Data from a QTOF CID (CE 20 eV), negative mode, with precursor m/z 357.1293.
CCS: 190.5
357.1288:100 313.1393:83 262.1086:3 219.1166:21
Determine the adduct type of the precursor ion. [M-H]-. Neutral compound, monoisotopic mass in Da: 358.1363. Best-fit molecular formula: C16H23FN2O4S. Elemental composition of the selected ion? C16H22FN2O4S-. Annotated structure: CC1(C)CCCN(CCNS(=O)(=O)c2cc(F)cc(C(=O)O)c2)C1.
